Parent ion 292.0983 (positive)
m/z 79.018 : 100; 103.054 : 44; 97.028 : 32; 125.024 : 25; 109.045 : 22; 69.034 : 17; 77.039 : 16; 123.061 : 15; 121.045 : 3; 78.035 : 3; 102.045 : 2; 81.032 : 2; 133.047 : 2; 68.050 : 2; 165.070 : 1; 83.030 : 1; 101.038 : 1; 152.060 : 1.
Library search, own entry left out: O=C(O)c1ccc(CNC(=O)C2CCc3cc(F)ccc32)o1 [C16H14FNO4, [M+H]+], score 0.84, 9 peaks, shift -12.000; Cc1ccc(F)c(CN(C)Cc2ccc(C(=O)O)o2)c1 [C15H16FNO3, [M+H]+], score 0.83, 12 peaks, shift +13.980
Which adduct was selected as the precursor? [M+H]+
Formula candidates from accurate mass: C15H14FNO4 (+1.2 ppm), C9H15FN5O3P (+4.7 ppm), C10H14F5NO3 (+5.6 ppm), C8H11F2N7O3 (+6.5 ppm); 38 CHNOPSFCl formulas within 10 ppm
Formula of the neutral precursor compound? C15H14FNO4
Fragment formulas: 125.024 C6H5O3+, 109.045 C7H6F+, 103.054 C8H7+, 97.028 C5H5O2+, 79.018 C5H3O+
What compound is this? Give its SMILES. OC(=O)c1ccc(CNC(=O)CCc2cccc(F)c2)o1
Name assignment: 5-{[3-(3-fluorophenyl)propanamido]methyl}furan-2-carboxylic acid
MS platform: Bruker timsTOF Pro 2
CE: 60 eV
Collision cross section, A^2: 163.1
